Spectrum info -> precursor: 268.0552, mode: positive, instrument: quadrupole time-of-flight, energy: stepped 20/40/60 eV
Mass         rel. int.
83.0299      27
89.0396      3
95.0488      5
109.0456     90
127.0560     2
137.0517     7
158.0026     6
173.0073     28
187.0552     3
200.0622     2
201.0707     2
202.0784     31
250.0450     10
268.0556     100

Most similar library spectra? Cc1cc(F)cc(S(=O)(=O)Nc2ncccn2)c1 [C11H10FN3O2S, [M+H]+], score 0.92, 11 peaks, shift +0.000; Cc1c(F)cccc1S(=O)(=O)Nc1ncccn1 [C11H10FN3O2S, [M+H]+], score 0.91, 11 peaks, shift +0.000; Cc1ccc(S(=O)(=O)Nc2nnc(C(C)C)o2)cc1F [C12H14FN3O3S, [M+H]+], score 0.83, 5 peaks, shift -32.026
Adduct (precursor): [M+H]+
Molecular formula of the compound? C11H10FN3O2S
Structure, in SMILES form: Cc1ccc(S(=O)(=O)Nc2ncccn2)cc1F
Record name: 3-fluoro-4-methyl-N-(pyrimidin-2-yl)benzene-1-sulfonamide
